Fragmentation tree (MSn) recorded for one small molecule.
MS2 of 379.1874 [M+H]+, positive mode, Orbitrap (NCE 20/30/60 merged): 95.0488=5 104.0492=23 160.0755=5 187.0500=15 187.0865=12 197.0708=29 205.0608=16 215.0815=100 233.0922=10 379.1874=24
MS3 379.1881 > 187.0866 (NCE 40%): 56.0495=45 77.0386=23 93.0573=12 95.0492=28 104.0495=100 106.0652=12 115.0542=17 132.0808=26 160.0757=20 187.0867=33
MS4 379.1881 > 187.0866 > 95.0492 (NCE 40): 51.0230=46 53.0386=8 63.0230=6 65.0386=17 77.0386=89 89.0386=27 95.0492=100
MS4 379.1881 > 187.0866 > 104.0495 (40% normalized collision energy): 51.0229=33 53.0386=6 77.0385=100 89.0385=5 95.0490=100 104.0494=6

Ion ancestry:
C20H23N6O2+ -(C9H12N4O)-> C11H11N2O+
{"formula": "C20H22N6O2", "smiles": "CCOc1cn(-c2ccccc2)nc1C(=O)N1CCN(c2ncccn2)CC1"}
